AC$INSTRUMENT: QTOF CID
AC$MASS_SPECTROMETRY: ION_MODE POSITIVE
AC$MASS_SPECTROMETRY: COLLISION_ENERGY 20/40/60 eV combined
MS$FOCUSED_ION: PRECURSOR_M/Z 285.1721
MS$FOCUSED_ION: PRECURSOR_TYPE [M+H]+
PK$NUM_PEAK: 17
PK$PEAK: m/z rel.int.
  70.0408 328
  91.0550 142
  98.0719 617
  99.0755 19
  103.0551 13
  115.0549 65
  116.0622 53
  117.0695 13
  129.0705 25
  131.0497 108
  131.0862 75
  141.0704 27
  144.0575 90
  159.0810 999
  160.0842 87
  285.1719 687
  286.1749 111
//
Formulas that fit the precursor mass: C14H25N2O2P (-1.9 ppm), C15H25ClN2O (-2.5 ppm), C8H22ClFN8 (+2.9 ppm), C16H20N4O (+3.9 ppm), C9H17FN10 (+9.3 ppm); 16 CHNOPSFCl formulas within 10 ppm. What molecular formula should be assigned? C16H20N4O. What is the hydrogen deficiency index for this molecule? 9. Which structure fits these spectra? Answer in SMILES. CCn1nncc1CNC(C)c1oc2ccccc2c1C.
